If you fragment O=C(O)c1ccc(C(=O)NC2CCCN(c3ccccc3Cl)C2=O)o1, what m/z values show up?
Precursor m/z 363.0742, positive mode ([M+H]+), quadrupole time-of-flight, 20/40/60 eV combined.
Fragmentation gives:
95.0137 (23) (C5H3O2+); 111.0007 (50) (C6H4Cl+); 138.0115 (205) (C7H5ClN+); 139.0041 (195) (C6H3O4+); 140.0270 (88) (C7H7ClN+); 178.0425 (29) (C10H9ClN+); 180.0583 (999) (C10H11ClN+); 208.0558 (65); 345.0647 (218) (C17H14ClN2O4+); 363.0749 (586) (C17H16ClN2O5+)
